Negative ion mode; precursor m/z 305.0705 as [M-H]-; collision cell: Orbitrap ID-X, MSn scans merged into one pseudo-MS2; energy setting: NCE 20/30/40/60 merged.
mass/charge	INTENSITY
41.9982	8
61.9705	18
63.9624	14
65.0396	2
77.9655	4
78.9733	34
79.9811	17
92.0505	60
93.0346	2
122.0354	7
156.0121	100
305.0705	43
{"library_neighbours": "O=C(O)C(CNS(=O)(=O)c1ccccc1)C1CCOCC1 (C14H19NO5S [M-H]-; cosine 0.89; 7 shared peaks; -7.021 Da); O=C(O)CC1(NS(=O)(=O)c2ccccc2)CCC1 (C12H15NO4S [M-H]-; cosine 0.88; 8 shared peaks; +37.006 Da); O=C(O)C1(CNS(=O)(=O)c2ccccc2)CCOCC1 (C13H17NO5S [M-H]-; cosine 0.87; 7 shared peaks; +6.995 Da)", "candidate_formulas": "C10H18ClF3N2OS (-0.9 ppm), C13H17ClF2N2S (+2.9 ppm), C13H14N4O3S (-2.9 ppm), C7H13F3N4O6 (-3.1 ppm), C12H22Cl2F2S (-3.1 ppm); 31 CHNOPSFCl formulas within 5 ppm", "formula": "C13H14N4O3S", "precursor_ion": "C13H13N4O3S-", "diagnostic_ions": "41.9982 = cyanate", "groups": "amide; sulfonamide; benzene ring", "smiles": "O=C(NCCNS(=O)(=O)c1ccccc1)c1cnccn1", "name": "N-{2-[(phenylsulfonyl)amino]ethyl}pyrazine-2-carboxamide"}
